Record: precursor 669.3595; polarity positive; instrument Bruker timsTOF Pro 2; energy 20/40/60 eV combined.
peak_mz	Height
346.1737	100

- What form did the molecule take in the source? [2M+Na]+
- Which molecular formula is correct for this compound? C16H25N3O4
- PRECURSOR_FORMULA: C32H50N6NaO8+
- Fragmentation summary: 346.1737 C16H25N3NaO4+
